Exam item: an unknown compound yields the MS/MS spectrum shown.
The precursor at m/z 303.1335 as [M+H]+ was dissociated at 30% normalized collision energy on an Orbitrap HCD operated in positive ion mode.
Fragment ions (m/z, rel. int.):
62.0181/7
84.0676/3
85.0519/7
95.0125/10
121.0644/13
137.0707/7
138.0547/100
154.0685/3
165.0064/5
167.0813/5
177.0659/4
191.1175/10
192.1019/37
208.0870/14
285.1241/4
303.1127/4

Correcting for [M+H]+, the parent compound comes out at 303.1335 - 1.0073 = 302.1262 Da.
Against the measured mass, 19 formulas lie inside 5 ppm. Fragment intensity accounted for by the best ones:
C11H19ClN6O2 +1.4 ppm, 84%
C16H18N2O4 -1.4 ppm, 94%
C10H19N6O3P +2.0 ppm, 92%
C9H15FN8O3 +3.7 ppm, 93%
C9H18N8O2S -3.7 ppm, 95%
Candidate C16H18N2O4 preferred (-1.4 ppm, RDBE 9); candidates such as C9H18N8O2S achieve the same coverage only with more heteroatom kinds.
Assigned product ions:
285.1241 C16H17N2O3+, loss of water (H2O)
192.1019 C11H14NO2+, loss of C5H5NO2
191.1175 C11H15N2O+, loss of C5H4O3
167.0813 C8H11N2O2+, loss of C8H8O2
138.0547 C7H8NO2+, loss of C9H11NO2
137.0707 C7H9N2O+, loss of C9H10O3
121.0644 C8H9O+, loss of C8H10N2O3
95.0125 C5H3O2+, loss of C11H16N2O2
85.0519 C4H7NO+, loss of C12H12NO3
Assign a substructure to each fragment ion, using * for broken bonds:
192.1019 *CCNC(=O)COc1ccc(C)cc1
138.0547 *CCNC(=O)c1ccco1
121.0644 *COc1ccc(C)cc1
95.0125 *C(=O)c1ccco1
So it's Cc1ccc(OCC(=O)NCCNC(=O)c2ccco2)cc1, which fits C16H18N2O4.
